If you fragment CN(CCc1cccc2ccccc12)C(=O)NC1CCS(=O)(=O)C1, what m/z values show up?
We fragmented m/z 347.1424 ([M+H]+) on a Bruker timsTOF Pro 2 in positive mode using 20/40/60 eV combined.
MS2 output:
data <- data.frame(mz_array = c(115.0553, 127.0552, 129.0700, 153.0705, 154.0783, 155.0865, 169.0661, 186.1282, 194.0977, 212.1082, 347.1447),
  intensity_array = c(5, 6, 6, 17, 9, 79, 2, 3, 2, 100, 10))
CCS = 174.2
